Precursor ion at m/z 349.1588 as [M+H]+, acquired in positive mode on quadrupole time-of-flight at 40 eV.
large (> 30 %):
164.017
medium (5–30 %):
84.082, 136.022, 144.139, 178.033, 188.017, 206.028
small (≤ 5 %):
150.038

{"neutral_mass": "348.1508", "formula": "C18H24N2O3S", "fragments": "206.028 C10H8NO2S+, 188.017 C10H6NOS+, 178.033 C9H8NOS+, 164.017 C8H6NOS+, 150.038 C8H8NS+, 144.139 C8H18NO+, 136.022 C7H6NS+, 84.082 C5H10N+", "diagnostic_ions": "84.082 = tetrahydropyridinium (piperidine type)", "smiles": "CCCOC1CCCN(C(=O)CC2Sc3ccccc3NC2=O)C1", "name": "2-[2-oxo-2-(3-propoxypiperidin-1-yl)ethyl]-3,4-dihydro-2H-1,4-benzothiazin-3-one"}
